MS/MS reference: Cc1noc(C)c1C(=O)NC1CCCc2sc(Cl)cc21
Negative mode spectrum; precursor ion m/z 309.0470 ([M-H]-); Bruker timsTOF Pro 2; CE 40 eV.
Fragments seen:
mz[96.0451] = 100 "C5H6NO-"
mz[116.0495] = 25
mz[121.0419] = 28
mz[133.0121] = 79 "C8H5S-"
mz[139.0507] = 19 "C6H7N2O2-"
mz[148.0226] = 76 "C8H6NS-"
mz[150.0380] = 23 "C8H8NS-"
CCS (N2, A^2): 192.2
